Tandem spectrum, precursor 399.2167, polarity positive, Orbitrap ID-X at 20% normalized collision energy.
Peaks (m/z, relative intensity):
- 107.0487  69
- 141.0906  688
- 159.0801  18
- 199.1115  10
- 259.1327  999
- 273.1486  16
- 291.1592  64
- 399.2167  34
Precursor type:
[M+H]+
Give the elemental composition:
C24H30O5
Notes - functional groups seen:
ketone, alcohol, methoxy, benzene ring
Structure, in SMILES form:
COc1ccccc1C1C2=C(CC(C)(C)CC2=O)OC2(O)CC(C)(C)CC(=O)C12
